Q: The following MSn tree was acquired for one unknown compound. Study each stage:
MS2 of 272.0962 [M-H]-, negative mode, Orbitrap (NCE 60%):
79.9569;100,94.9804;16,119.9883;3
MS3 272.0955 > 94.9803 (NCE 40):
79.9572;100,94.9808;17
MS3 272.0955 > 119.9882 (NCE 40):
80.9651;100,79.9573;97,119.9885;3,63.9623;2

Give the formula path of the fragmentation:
C12H18NO4S- -(C11H15NO)-> CH3O3S-
C12H18NO4S- -(C9H14NO)-> C3H4O3S-
1. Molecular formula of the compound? C12H19NO4S
2. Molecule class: Toluenes
3. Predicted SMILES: C(C(O)CS(=O)(=O)O)N(CC)c1cccc(C)c1
